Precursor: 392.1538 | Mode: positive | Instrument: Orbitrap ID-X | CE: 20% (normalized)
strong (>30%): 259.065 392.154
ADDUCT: [M+H]+
FORMULA: C21H21N5OS
SMILES: O=C(CSc1nnc2n1CCN2c1ccccc1)N1CCCc2ccccc21
